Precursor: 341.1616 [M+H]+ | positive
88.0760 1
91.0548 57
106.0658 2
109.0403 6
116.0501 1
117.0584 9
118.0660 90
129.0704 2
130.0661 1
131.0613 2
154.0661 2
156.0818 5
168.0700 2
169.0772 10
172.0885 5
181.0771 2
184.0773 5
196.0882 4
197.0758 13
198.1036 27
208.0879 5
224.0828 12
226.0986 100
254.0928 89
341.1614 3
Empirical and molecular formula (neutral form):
C18H20N4O3
Characteristic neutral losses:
C4H9NO (morpholine) to 254.0928
Which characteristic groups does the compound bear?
tertiary amine, aniline nitrogen, benzene ring, morpholine, furan
Write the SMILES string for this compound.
c1ccc(NCc2nc(-c3ccoc3)no2)c(CN2CCOCC2)c1
Instrument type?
Bruker timsTOF Pro 2
Collision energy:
20/40/60 eV combined
